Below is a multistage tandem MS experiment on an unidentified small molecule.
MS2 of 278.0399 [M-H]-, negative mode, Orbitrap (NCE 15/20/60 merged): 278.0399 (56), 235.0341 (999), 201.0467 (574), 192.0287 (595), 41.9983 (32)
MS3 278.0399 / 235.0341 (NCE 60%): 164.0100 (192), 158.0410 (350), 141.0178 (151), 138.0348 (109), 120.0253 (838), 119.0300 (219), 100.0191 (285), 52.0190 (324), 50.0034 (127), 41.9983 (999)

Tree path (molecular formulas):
C12H9FN3O2S-, minus CHNO gives C11H8FN2OS-
- Suggest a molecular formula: C12H10FN3O2S
- Structural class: Organoheterocyclic compounds > Thiophenes > Thiophene carboxylic acids and derivatives
- Propose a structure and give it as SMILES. NC(=O)Nc1sc(-c2ccc(F)cc2)cc1C(N)=O
- Library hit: TPCA-1
